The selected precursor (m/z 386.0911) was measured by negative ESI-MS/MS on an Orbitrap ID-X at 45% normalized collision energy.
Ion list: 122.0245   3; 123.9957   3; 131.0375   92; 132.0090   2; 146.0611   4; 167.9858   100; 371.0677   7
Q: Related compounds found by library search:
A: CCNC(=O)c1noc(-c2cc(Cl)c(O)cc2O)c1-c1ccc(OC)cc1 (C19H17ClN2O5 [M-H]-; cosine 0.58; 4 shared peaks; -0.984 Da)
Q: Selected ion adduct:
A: [M-H]-
Q: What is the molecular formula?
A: C19H18ClN3O4
Q: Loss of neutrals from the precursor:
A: CH3 (a methyl radical) to 371.0677
Q: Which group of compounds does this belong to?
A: Organoheterocyclic compounds > Azoles > Pyrazoles
Q: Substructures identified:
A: amide, phenol, methoxy, benzene ring, pyrazole, aryl chloride
Q: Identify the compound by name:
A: 5-(5-chloro-2,4-dihydroxyphenyl)-N-ethyl-4-(4-methoxyphenyl)-1H-pyrazole-3-carboxamide
Q: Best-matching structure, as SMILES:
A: CCNC(=O)c1[nH]nc(-c2cc(Cl)c(O)cc2O)c1-c1ccc(OC)cc1
